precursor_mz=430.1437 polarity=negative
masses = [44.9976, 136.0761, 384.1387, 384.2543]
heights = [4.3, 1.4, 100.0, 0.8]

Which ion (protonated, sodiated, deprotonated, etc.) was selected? [M+HCOO]-
Elemental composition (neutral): C20H23N3O3S
The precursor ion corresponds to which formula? C21H24N3O5S-
Inferred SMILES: COc1ccc(C)cc1NC(=O)N1CC2CC(NC(=O)c3cccs3)C1C2
MS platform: Orbitrap ID-X
CE: 15% (normalized)
